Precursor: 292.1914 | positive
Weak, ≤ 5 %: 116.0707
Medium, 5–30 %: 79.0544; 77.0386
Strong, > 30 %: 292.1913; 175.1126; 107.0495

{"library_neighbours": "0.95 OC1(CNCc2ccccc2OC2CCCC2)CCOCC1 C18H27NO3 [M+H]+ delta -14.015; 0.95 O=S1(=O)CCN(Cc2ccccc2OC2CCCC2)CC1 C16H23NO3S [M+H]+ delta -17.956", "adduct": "[M+H]+", "candidate_formulas": "C17H25NO3 (+2.3 ppm), C15H22FN5 (-6.2 ppm), C10H22FN7O2 (+7.6 ppm), C14H29NO3S (-9.2 ppm); 9 CHNOPSFCl formulas within 10 ppm", "formula": "C17H25NO3", "fragments": "175.1126 C12H15O+, 116.0707 C5H10NO2+, 107.0495 C7H7O+, 79.0544 C6H7+, 77.0386 C6H5+", "rdbe": "6", "groups": "alcohol; tertiary amine; benzene ring; pyrrolidine", "smiles": "OCC1CC(O)CN1Cc1cccc(OC2CCCC2)c1", "instrument": "Bruker timsTOF Pro 2", "collision_energy": "stepped 20/40/60 eV", "ccs": "176.3"}
